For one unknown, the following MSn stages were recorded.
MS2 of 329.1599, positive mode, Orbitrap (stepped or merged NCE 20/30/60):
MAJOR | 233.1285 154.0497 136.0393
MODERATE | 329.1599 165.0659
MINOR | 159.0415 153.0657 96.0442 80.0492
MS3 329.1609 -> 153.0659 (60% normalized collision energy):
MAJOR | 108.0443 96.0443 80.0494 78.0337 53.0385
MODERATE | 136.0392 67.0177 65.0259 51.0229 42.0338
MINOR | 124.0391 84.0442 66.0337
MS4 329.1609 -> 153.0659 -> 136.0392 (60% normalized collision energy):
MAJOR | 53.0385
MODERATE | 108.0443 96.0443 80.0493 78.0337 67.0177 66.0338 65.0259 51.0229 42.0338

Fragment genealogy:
C17H21N4O3+ -(C10H12N2O)-> C7H9N2O2+ -(H3N)-> C7H6NO2+
{"adduct": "[M+H]+", "formula": "C17H20N4O3", "smiles": "Cn1cccc(C(=O)N2CCC(COc3ncccn3)CC2)c1=O"}
